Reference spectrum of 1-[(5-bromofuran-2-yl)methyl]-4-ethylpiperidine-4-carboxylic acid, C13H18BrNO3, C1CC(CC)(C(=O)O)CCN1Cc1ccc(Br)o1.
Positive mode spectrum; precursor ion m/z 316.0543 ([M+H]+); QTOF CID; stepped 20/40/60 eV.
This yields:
strong (>30%): 130.9494 [C4H4Br+] 158.9443 [C5H4BrO+]
medium (5-30%): 236.1285 [C13H18NO3+] 316.0546 [C13H19BrNO3+]
Ion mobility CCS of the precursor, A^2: 165.5
